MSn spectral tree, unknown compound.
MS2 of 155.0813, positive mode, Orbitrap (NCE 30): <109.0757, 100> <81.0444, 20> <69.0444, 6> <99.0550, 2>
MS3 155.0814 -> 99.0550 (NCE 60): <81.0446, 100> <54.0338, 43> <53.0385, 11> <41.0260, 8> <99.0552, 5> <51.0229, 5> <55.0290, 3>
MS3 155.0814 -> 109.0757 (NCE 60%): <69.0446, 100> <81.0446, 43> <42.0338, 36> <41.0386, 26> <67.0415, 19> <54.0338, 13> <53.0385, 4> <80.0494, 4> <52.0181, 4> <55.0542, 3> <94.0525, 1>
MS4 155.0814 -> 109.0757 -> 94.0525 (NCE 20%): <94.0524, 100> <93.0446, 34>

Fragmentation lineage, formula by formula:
C7H11N2O2+ -(C3H4O)-> C4H7N2O+
C7H11N2O2+ -(CH2O2)-> C6H9N2+ -(CH3)-> C5H6N2+
ADDUCT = [M+H]+
FORMULA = C7H10N2O2
NAME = 2-(1H-pyrazol-1-yl)butanoic acid
SMILES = CCC(C(=O)O)n1cccn1
